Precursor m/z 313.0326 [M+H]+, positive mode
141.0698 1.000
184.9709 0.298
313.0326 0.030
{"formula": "C16H13BrN2", "smiles": "Brc1ccc(NCc2cccc3ccccc23)nc1", "instrument": "Orbitrap ID-X", "collision_energy": "NCE 30%"}
